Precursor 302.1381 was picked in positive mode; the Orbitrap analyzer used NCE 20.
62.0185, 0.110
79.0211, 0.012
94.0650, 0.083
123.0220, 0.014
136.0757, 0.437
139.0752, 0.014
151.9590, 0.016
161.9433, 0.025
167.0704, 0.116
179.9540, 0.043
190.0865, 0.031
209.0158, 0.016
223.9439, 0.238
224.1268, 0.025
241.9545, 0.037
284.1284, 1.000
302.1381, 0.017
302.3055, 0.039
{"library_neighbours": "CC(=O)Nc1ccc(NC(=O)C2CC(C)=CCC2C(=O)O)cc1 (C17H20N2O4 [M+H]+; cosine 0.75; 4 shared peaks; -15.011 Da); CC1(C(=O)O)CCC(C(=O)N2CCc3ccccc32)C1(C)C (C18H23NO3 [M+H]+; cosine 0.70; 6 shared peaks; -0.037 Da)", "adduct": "[M+H]+", "formula": "C17H19NO4", "fragments": "284.1284 C17H18NO3+, 190.0865 C11H12NO2+, 167.0704 C9H11O3+, 136.0757 C8H10NO+, 94.0650 C6H8N+", "smiles": "CC(=O)c1cccc(NC(=O)C2C3CCC(C3)C2C(=O)O)c1"}
